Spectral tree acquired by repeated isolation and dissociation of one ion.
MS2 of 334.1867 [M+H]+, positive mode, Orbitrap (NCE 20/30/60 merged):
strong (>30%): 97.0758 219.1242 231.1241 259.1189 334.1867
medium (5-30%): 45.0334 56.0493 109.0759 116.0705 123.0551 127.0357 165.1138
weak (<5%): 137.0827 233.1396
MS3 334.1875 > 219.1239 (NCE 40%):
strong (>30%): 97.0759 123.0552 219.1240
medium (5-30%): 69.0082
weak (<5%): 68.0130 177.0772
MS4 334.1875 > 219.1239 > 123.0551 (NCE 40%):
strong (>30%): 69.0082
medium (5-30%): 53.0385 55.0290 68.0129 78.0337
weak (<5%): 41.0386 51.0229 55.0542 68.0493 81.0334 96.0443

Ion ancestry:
C16H24N5O3+ -(C5H9NO2)-> C11H15N4O+ -(C5H8N2)-> C6H7N2O+
formula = C16H23N5O3
smiles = CCc1cc(=O)n(CC(=O)NCCOC)c(-n2nc(C)cc2C)n1
